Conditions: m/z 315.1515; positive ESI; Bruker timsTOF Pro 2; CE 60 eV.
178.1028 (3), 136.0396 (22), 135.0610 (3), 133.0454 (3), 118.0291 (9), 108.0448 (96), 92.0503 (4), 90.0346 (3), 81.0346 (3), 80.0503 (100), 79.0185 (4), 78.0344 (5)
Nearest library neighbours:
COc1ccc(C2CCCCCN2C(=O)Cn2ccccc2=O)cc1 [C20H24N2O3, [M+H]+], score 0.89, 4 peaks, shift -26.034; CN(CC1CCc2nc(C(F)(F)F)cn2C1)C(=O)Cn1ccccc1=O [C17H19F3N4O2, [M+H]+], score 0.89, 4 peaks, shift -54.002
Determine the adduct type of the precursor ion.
[M+H]+
Formula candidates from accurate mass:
C10H18N8O4 (-2.8 ppm), C12H27ClN2O3S (+3.6 ppm), C18H19FN2O2 (+3.7 ppm), C10H23FN4O4S (+5.8 ppm); 40 CHNOPSFCl formulas within 10 ppm
Predicted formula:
C18H19FN2O2
MS2 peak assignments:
136.0396 C7H6NO2+, 135.0610 C9H8F+, 118.0291 C7H4NO+, 108.0448 C6H6NO+
Which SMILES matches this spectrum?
O=C(O)c1cncc(CN2CCC(c3cccc(F)c3)CC2)c1
